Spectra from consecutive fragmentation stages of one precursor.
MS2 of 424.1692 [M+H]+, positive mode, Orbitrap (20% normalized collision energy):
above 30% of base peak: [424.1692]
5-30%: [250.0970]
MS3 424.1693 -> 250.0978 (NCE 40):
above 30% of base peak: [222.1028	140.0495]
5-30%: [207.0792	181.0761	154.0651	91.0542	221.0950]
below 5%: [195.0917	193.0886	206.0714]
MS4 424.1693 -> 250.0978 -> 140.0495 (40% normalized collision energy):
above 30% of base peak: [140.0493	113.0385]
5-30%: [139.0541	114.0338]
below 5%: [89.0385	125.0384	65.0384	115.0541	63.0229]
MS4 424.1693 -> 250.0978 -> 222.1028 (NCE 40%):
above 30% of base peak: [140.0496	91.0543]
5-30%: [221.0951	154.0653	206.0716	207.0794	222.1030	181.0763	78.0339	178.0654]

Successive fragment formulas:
C21H20F2N7O+ -(C6H8F2N4)-> C15H12N3O+ -(CO)-> C14H12N3+
Anyone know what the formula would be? C21H19F2N7O. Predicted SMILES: n12c(nnc1C(F)F)CN(C(=O)c1cc(-c3ccccc3)nc3c1c(C)nn3C)CC2.
